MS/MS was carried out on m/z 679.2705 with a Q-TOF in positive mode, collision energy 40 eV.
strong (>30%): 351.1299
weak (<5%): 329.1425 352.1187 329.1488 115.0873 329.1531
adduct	[2M+Na]+
formula	C16H19F3N2O2
smiles	CC(CC(=O)N1CCC(C(N)=O)C1)c1ccc(C(F)(F)F)cc1
